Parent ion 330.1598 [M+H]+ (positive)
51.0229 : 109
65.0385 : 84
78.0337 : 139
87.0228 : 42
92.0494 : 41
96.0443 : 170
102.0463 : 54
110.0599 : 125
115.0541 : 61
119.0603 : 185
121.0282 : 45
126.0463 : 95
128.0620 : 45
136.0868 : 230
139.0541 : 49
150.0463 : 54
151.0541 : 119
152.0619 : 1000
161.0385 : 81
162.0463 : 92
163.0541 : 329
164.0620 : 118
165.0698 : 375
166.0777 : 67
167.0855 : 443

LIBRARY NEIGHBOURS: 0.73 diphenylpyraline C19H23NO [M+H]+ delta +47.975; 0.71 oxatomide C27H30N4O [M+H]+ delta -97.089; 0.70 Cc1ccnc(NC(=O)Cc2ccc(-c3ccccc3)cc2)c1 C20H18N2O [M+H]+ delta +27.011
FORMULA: C21H19N3O
PRECURSOR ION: C21H20N3O+
GROUPS: amide, benzene ring, pyridine
SMILES: CC(=NNC(=O)C(c1ccccc1)c1ccccc1)c1ccccn1
INSTRUMENT: Orbitrap ID-X, MSn scans merged into one pseudo-MS2
COLLISION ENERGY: merged NCE 20/30/40/60
